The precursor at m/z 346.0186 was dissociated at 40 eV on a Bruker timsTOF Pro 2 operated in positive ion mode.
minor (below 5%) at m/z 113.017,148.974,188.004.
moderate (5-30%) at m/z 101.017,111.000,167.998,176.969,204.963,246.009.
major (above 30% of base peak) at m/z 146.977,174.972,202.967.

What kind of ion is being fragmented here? [M+H]+
Molecule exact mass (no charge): 345.0106
Formula, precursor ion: C13H14Cl2N3O2S+
Dominant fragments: 246.009 C10H10Cl2NO2+, 174.972 C7H5Cl2O+, 146.977 C6H5Cl2+, 111.000 C6H4Cl+, 101.017 C3H5N2S+
What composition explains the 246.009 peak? C10H10Cl2NO2+
Assign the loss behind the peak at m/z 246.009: C3H4N2S
What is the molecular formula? C13H13Cl2N3O2S
DBE: 8
Substructures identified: carboxylic acid, tertiary amine, benzene ring, aryl chloride
Any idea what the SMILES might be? Cc1nnc(CN(C)C(C(=O)O)c2ccc(Cl)c(Cl)c2)s1
